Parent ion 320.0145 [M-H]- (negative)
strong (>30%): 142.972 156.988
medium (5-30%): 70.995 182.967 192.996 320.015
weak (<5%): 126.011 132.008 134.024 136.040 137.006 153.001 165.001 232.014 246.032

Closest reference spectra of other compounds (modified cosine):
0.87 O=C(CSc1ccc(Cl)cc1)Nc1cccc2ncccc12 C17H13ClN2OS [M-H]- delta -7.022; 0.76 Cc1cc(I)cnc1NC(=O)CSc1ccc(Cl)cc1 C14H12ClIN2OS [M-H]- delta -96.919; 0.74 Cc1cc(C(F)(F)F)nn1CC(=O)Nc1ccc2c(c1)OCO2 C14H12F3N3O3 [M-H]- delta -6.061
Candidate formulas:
C12H10ClF2NO5 (+0.7 ppm), C10H12ClF4NO2S (+1.4 ppm), C15H12ClNO3S (-2.7 ppm), C16H7N3O3S (+3.0 ppm); 41 CHNOPSFCl formulas within 5 ppm
Which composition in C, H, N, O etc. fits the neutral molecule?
C15H12ClNO3S
Fragment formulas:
192.996 C9H5O3S-; 182.967 C8H4ClOS-; 165.001 C8H5O2S-; 156.988 C7H6ClS-; 142.972 C6H4ClS-
Putative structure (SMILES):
O=C(CSc1ccc(Cl)cc1)Nc1ccc2c(c1)OCO2
Instrument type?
Orbitrap ID-X
Which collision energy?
30% (normalized)
